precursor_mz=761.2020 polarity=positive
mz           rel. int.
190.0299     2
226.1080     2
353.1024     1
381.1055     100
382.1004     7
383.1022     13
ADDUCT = [2M+H]+
FORMULA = C16H20N4O3S2
RDBE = 9
GROUPS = amide; sulfonamide; benzene ring; piperidine
SMILES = Cc1nnsc1C(=O)Nc1ccc(S(=O)(=O)N2CCC(C)CC2)cc1
INSTRUMENT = Bruker timsTOF Pro 2
COLLISION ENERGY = 20 eV
